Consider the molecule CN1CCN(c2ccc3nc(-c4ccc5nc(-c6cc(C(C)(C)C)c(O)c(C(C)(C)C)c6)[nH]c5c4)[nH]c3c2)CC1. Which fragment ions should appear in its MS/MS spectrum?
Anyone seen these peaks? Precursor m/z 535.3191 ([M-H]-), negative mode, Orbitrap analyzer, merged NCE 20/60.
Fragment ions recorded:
435.1920[13%]
436.2004[8%]
463.2234[25%]
478.2467[9%]
479.2545[4%]
505.2703[2%]
535.3173[100%]
